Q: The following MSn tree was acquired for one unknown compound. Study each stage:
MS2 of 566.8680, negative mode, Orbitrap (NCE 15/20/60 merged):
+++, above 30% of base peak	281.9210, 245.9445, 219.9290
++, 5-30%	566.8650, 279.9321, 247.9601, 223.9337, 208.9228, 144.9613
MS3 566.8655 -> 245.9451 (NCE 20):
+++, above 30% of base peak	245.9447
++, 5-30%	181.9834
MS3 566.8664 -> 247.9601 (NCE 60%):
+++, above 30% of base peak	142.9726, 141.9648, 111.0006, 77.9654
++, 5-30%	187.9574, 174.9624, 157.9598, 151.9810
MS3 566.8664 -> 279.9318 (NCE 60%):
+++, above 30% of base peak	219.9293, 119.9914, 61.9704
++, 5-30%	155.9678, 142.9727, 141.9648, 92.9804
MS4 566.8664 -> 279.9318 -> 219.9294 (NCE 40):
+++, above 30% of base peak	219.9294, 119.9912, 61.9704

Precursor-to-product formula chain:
C16H15Cl4N2O4S4- -(C8H10Cl3NO2S2)-> C8H5ClNO2S2-
C16H15Cl4N2O4S4- -(C8H8Cl3NO2S2)-> C8H7ClNO2S2-
C16H15Cl4N2O4S4- -(C8H8Cl3NO2S)-> C8H7ClNO2S3- -(C2H4S)-> C6H3ClNO2S2-
{"adduct": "[M-H]-", "formula": "C16H16Cl4N2O4S4", "class": "Benzene and substituted derivatives / Benzenesulfonamides", "smiles": "O=S(=O)(NCCSSCCNS(=O)(=O)c1cc(Cl)ccc1Cl)c1cc(Cl)ccc1Cl", "name": "KC7f2"}
